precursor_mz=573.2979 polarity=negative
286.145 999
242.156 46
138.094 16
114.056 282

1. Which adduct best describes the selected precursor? [2M-H]-
2. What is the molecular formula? C17H21NO3
3. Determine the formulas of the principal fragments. 286.145 C17H20NO3-, 242.156 C16H20NO-, 114.056 C5H8NO2-
4. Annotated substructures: carboxylic acid; amide; benzene ring
5. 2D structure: c1ccccc1C1CC(CC(=O)NC2CC(C(=O)O)C2)C1
6. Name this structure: (1s,3s)-3-[2-(3-phenylcyclobutyl)acetamido]cyclobutane-1-carboxylic acid
7. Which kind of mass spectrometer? Bruker timsTOF Pro 2
8. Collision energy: 20/40/60 eV combined
9. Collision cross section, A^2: 245.4
